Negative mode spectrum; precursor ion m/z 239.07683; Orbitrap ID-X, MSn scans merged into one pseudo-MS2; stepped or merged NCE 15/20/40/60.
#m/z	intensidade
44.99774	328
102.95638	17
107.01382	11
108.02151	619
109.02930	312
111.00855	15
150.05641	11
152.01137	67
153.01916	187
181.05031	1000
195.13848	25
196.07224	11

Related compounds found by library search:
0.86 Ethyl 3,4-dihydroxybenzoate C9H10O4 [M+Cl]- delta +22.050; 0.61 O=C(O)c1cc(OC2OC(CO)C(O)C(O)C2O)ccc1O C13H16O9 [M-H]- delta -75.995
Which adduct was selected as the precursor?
[M+HCOO]-
Assigned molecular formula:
C7H14O6
Class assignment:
Organooxygen compounds / Carbohydrates and carbohydrate conjugates
Predicted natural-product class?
Carbohydrates / Saccharides / Disaccharides
Name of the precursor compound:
Methyl alpha-D-mannopyranoside
Propose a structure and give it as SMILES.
COC1OC(CO)C(O)C(O)C1O
